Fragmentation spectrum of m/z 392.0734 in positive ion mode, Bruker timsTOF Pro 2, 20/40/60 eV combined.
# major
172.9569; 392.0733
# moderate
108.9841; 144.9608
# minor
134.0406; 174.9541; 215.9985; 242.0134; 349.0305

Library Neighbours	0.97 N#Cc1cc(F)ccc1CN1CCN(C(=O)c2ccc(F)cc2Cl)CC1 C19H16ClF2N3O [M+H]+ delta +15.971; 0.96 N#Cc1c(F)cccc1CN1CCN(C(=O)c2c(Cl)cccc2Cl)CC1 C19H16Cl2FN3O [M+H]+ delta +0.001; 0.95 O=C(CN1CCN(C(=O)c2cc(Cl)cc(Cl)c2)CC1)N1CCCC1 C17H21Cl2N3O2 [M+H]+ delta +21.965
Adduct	[M+H]+
Formula	C19H16Cl2FN3O
Fragments	172.9569 C7H3Cl2O+, 144.9608 C6H3Cl2+, 108.9841 C6H2Cl+
Smiles	N#Cc1ccc(F)cc1CN1CCN(C(=O)c2cccc(Cl)c2Cl)CC1
